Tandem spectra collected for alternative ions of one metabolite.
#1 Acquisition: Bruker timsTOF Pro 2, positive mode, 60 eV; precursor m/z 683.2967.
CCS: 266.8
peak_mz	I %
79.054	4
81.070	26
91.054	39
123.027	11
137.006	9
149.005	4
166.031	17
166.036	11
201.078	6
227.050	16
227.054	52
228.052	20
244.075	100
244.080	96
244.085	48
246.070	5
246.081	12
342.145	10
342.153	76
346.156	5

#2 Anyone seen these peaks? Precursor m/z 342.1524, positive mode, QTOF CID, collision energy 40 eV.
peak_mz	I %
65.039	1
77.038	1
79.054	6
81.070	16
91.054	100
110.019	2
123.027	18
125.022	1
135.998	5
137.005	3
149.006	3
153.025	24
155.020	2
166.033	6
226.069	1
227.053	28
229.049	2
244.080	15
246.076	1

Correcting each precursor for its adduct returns 341.1447 from 683.2967 as [2M+H]+, 341.1451 from 342.1524 as [M+H]+.
1. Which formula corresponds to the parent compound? C20H23NO2S
2. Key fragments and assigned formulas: from the [M+H]+ precursor, 227.053 C14H11OS+, 153.025 C7H7NOS+, 123.027 C7H7S+, 91.054 C7H7+, 81.070 C6H9+
3. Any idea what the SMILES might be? O=C(NC1CCC(O)CC1)c1ccc(SCc2ccccc2)cc1
